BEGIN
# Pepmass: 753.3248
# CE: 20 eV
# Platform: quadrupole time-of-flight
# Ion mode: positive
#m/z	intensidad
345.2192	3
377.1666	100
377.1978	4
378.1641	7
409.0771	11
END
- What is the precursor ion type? [2M+H]+
- Empirical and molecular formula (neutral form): C18H24N4O3S
